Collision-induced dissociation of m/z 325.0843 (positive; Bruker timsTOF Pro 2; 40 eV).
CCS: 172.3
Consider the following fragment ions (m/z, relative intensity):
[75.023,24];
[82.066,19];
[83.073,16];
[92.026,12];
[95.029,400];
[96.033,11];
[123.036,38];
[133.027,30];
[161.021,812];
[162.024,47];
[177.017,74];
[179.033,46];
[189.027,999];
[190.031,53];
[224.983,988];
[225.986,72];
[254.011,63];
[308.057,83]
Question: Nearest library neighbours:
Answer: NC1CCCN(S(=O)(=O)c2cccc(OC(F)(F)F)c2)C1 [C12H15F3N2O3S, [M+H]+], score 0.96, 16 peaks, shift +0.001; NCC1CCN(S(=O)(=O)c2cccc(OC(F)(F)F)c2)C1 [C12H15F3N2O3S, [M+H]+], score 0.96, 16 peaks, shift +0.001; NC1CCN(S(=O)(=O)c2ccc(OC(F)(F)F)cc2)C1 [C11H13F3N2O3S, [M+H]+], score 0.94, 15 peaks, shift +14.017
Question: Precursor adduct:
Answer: [M+H]+
Question: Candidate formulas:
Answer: C17H21ClS2 (-0.9 ppm), C12H15F3N2O3S (+4.6 ppm), C16H18FO2PS (+6.5 ppm); 84 CHNOPSFCl formulas within 10 ppm
Question: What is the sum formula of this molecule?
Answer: C12H15F3N2O3S
Question: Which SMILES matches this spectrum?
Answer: NC1CCCN(S(=O)(=O)c2ccc(OC(F)(F)F)cc2)C1
